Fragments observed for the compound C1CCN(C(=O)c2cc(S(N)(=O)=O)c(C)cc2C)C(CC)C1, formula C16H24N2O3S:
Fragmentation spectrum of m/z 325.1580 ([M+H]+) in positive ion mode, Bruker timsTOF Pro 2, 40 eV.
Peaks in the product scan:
95.085   2 [C7H11+]
103.054   16 [C8H7+]
105.071   4 [C8H9+]
119.050   4
119.086   4
131.049   42 [C9H7O+]
133.065   14 [C9H9O+]
133.102   2
148.077   3 [C9H10NO+]
149.006   9 [C8H5OS+]
150.092   2
166.009   16 [C8H6O2S+]
167.017   14 [C8H7O2S+]
187.137   2 [C13H17N+]
195.011   27 [C9H7O3S+]
200.107   3 [C13H14NO+]
212.038   100 [C9H10NO3S+]
215.131   12 [C14H17NO+]
216.175   6 [C15H22N+]
244.170   6 [C16H22NO+]
Collision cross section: 177.5
